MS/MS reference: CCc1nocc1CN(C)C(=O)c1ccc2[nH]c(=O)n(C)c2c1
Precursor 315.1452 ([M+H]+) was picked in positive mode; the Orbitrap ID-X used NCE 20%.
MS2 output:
productMz = [175.050, 206.093, 82.029, 315.145, 149.071, 237.066, 161.071]
RelativeIntensity = [100, 34, 16, 11, 5, 4, 2]
annotation = ["C9H7N2O2+", "C10H12N3O2+", "C4H4NO+", "C16H19N4O3+", "C8H9N2O+", "", ""]
